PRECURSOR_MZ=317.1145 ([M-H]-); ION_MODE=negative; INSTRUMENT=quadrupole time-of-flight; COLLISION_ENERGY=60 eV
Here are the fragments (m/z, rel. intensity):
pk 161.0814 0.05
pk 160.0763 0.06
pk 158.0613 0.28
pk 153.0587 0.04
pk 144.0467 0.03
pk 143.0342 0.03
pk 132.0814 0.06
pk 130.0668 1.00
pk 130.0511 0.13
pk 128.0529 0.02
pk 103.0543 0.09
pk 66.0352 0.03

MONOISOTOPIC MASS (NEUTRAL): 318.1216. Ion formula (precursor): C16H17N2O5-. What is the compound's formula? C16H18N2O5. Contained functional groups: carboxylic acid; amide; lactam; benzene ring; morpholine. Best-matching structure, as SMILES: CN1C(=O)CC(C(=O)N2CCOCC2C(=O)O)c2ccccc21.
